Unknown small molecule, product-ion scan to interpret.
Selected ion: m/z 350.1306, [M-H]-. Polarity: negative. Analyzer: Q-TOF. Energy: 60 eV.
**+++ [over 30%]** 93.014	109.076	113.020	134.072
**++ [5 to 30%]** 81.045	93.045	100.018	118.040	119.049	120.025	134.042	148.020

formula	C17H19F2N3O3
smiles	CC(C)c1cc(C(=O)N(CCC(=O)O)Cc2cccc(F)c2F)n[nH]1
name	3-{N-[(2,3-difluorophenyl)methyl]-1-[5-(propan-2-yl)-1H-pyrazol-3-yl]formamido}propanoic acid
